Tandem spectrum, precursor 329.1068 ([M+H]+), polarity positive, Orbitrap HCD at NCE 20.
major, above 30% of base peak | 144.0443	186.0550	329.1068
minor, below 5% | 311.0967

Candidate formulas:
C14H10F2N8 (-0.4 ppm), C16H16N4O2S (+0.4 ppm), C9H16N10S2 (-1.7 ppm), C11H20O11 (-3.2 ppm), C13H23ClFO4P (-3.4 ppm); 32 CHNOPSFCl formulas within 5 ppm
MolecularFormula:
C16H16N4O2S
What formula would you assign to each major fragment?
311.0967 C16H15N4OS+, 186.0550 C11H8NO2+, 144.0443 C9H6NO+
Structure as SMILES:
O=C(Nc1nnc(C(C)C)s1)c1c(-c2ccccc2)noc1C
Proposed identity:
5-methyl-3-phenyl-N-[5-(propan-2-yl)-1,3,4-thiadiazol-2-yl]-1,2-oxazole-4-carboxamide
